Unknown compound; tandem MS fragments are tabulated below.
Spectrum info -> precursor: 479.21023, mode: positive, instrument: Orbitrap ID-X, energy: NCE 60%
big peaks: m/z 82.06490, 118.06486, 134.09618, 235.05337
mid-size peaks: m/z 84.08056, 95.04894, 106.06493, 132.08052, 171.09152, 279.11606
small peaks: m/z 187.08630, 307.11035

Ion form [M+H]+; neutral M computed as 479.21023 - 1.0073 = 478.2030.
formula_candidates=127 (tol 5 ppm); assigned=C26H30N4O3S; error=-1.9 ppm; rdbe=14
The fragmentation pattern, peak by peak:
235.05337 C11H11N2O2S+, loss of C15H20N2O
171.09152 C11H11N2+, loss of C15H20N2O3S
134.09618 C9H12N+, loss of C17H19N3O3S
132.08052 C9H10N+, loss of C17H21N3O3S
118.06486 C8H8N+, loss of C18H23N3O3S
106.06493 C7H8N+, loss of C19H23N3O3S
82.06490 C5H8N+, loss of C21H23N3O3S
Rough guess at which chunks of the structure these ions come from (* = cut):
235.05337 *S(=O)(=O)c1c(C)nn(-c2ccccc2)c1C
171.09152 *c1c(C)nn(-c2ccccc2)c1C
134.09618 *N1CCc2ccccc2C1
132.08052 *N1CCc2ccccc2C1
What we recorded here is 2-{1-[(3,5-DIMETHYL-1-PHENYL-1H-PYRAZOL-4-YL)SULFONYL]PIPERIDINE-4-CARBONYL}-1,2,3,4-TETRAHYDROISOQUINOLINE, with formula C26H30N4O3S and SMILES Cc1nn(-c2ccccc2)c(C)c1S(=O)(=O)N1CCC(C(=O)N2CCc3ccccc3C2)CC1.
